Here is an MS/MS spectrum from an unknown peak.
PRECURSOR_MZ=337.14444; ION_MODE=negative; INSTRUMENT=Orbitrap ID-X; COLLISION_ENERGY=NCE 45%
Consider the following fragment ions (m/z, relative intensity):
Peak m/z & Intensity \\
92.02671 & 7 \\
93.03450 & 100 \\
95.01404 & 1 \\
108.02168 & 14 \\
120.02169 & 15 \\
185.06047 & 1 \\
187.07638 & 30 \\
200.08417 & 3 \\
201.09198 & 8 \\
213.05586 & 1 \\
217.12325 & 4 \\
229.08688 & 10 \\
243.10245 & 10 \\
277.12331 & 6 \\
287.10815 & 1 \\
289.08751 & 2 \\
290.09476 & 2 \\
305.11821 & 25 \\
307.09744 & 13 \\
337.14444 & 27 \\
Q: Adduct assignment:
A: [M-H]-
Q: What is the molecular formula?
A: C21H22O4
Q: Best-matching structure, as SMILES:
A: C=C(C)C(C)c1cc(C=CC(=O)c2ccc(O)cc2)c(OC)cc1O
Q: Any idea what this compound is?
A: Licochalcone E
